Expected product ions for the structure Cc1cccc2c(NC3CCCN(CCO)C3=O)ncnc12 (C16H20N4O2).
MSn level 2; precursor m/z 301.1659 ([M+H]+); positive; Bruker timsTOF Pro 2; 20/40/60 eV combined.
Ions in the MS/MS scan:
70.0657 10 C4H8N+
114.0920 68 C6H12NO+
116.0498 3
143.0618 6 C9H7N2+
145.0766 5 C9H9N2+
160.0877 20 C9H10N3+
169.0763 2 C11H9N2+
185.1081 4 C12H13N2+
195.0923 8 C13H11N2+
212.1188 7 C13H14N3+
283.1562 3 C16H19N4O+
301.1669 100 C16H21N4O2+
CCS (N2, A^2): 173.1
